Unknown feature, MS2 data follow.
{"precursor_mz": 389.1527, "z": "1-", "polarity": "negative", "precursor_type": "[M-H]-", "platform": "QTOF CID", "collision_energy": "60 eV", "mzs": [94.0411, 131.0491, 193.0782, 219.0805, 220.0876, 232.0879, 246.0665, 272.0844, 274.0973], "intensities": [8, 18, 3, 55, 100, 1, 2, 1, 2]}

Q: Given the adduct [M-H]-, what is the neutral mass? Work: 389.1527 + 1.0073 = 390.1600 Da.
Formula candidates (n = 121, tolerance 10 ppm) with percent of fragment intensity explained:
C13H23FN8O3S +0.5 ppm, 100%
C21H27O5P +0.9 ppm, 99%
C21H19FN6O -1.2 ppm, 100%
C24H18N6 +1.7 ppm, 100%
C23H23ClN4 -2.9 ppm, 100%
Equal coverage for C21H19FN6O and C24H18N6 in the MS/MS; the formula we report is C21H19FN6O (-1.2 ppm, RDBE 15).
Identify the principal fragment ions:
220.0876 C14H10N3-, loss of C7H8FN3O
94.0411 C4H4N3-, loss of C17H14FN3O
Cleaved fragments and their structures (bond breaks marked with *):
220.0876 *Nc1ccc2[nH]c(Cc3ccccc3*)nc2c1
94.0411 *Nc1ncccn1
Compound: N-{2-[(2-fluorophenyl)methyl]-1H-1,3-benzodiazol-5-yl}-3-[(pyrimidin-2-yl)amino]propanamide. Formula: C21H19FN6O. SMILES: O=C(CCNc1ncccn1)Nc1ccc2[nH]c(Cc3ccccc3F)nc2c1.
